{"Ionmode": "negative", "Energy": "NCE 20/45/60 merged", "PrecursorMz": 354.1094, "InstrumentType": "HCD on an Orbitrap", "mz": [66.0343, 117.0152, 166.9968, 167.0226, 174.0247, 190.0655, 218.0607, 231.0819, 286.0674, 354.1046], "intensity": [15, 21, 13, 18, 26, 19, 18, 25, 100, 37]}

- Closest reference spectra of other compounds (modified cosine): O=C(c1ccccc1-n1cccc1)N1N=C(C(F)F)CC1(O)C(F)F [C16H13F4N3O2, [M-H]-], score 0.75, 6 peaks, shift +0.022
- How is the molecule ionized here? [M-H]-
- Suggest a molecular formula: C19H18FN3OS
- Which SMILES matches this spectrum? CCN1CCc2nc3sc(C(=O)c4ccc(F)cc4)c(N)c3cc2C1
